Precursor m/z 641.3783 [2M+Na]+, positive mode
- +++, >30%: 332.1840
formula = C17H27NO4
instrument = Bruker timsTOF Pro 2
collision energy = 40 eV
ccs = 249.1
